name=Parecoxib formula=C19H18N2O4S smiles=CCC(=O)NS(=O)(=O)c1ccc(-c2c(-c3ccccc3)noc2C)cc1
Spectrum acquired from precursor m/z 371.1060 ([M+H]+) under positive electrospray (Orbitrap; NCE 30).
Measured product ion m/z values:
  peak_mz    I(rel)       ion
  55.0176        21    C3H3O+
 103.0537        20
 131.0488        14
 149.0591       100
 192.0802        30  C14H10N+
 234.0913        41 C16H12NO+
 250.0849        25
